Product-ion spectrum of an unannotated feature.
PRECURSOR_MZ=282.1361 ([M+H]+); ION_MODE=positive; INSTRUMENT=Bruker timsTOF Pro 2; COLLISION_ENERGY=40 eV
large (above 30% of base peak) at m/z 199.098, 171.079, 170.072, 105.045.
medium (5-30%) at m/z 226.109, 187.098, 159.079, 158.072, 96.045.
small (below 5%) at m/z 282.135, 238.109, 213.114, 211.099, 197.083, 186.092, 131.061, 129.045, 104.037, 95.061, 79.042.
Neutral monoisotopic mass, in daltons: 281.1277
Calculated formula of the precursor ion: C15H16N5O+
Main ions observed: 226.109 C12H12N5+, 199.098 C11H11N4+, 187.098 C10H11N4+, 170.072 C10H8N3+, 105.045 C6H5N2+
Calculated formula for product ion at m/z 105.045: C6H5N2+
Which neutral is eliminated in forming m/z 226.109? C3H4O
MolecularFormula: C15H15N5O
Total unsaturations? 11
What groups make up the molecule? pyridine, pyrimidine
Deduced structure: Cc1cc(NCc2cc(C)on2)nc(-c2ccncc2)n1
